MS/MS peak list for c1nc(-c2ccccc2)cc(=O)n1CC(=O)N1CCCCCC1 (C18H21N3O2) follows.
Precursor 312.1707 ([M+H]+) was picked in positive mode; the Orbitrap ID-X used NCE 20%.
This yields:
312.171 100
105.033 13
213.066 7
105.044 5
241.097 2
100.112 2
